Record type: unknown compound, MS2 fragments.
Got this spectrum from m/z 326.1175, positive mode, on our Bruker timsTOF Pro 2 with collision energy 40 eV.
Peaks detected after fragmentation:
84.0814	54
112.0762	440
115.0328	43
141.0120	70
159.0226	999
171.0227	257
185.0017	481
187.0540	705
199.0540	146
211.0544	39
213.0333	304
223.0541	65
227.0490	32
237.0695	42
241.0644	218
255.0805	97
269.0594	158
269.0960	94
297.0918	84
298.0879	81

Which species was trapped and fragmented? [M+H]+. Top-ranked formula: C14H19N3O4S. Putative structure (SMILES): C(=O)(Nc1nc(C)c(C(=O)OCC)s1)C1(C)CCC(=O)NC1.
